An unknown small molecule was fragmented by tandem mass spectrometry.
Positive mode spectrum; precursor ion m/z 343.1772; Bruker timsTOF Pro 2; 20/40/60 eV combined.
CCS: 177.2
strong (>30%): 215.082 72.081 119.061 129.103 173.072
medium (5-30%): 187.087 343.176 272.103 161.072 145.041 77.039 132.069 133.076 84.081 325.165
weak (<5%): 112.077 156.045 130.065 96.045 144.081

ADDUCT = [M+H]+
FRAGMENTS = 215.082 C12H11N2O2+, 119.061 C7H7N2+, 72.081 C4H10N+
FORMULA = C18H22N4O3
GROUPS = amide, benzene ring, pyrrolidine
SMILES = O=C(CCCc1nc(-c2ccccc2)no1)NCC(=O)N1CCCC1
NAME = N-[2-oxo-2-(pyrrolidin-1-yl)ethyl]-4-(3-phenyl-1,2,4-oxadiazol-5-yl)butanamide
